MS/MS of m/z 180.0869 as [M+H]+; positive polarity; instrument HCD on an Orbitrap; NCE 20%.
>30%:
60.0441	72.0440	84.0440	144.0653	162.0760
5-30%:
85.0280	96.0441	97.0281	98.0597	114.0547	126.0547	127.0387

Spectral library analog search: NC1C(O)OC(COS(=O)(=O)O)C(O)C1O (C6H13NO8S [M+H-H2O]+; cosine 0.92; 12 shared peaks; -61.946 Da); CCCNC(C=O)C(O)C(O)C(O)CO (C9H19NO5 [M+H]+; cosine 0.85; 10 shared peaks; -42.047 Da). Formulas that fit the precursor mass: C6H13NO5 (+1.4 ppm), C7H17NS2 (-3.5 ppm). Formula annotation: C6H13NO5. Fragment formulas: 162.0760 C6H12NO4+, 84.0440 C4H6NO+, 72.0440 C3H6NO+. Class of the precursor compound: Organooxygen compounds / Carbohydrates and carbohydrate conjugates. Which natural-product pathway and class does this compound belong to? Carbohydrates; Aminosugars and aminoglycosides. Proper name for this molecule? (2R,3R,4S,5R)-2-amino-3,4,5,6-tetrahydroxyhexanal. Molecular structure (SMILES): NC(C=O)C(O)C(O)C(O)CO. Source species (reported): Escherichia coli.
